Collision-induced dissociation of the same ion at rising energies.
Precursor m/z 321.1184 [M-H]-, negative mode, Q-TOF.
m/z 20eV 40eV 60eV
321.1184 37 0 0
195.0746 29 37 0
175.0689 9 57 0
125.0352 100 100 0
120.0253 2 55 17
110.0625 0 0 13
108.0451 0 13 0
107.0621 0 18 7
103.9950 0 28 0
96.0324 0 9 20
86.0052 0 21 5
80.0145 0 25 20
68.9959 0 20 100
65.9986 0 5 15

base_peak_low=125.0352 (C5H5N2O2-); base_peak_high=68.9959 (CF3-)
Annotated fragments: 195.0746 C7H10F3N2O-, 175.0689 C7H9F2N2O-, 125.0352 C5H5N2O2-, 108.0451 C6H6NO-, 103.9950 C3F2NO-, 96.0324 C4H4N2O-, 86.0052 C3HFNO-, 80.0145 C4H2NO-
Q: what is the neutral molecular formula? C12H17F3N4O3
Write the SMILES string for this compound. Cc1noc(C2CN(CC(=O)NCC(F)(F)F)CC(C)O2)n1
